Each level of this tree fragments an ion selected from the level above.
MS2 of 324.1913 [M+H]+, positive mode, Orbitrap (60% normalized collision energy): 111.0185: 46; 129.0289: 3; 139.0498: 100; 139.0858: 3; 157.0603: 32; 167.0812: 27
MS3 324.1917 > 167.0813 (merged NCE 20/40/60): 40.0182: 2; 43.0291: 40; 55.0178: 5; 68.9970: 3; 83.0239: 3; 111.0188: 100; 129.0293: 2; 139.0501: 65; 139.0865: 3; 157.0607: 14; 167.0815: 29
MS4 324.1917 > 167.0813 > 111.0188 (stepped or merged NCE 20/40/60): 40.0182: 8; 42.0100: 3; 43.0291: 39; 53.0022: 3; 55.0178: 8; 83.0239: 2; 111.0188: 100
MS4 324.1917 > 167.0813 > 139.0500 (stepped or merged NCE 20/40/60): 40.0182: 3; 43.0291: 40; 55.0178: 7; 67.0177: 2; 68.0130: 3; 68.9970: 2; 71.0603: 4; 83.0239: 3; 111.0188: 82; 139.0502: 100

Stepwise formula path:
C16H26N3O4+ -(C8H15NO2)-> C8H11N2O2+ -(C4H8)-> C4H3N2O2+
C16H26N3O4+ -(C8H15NO2)-> C8H11N2O2+ -(C2H4)-> C6H7N2O2+
formula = C16H25N3O4
smiles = CCOC(=O)C1CCN(C(=O)c2cn(CC)nc2OCC)CC1
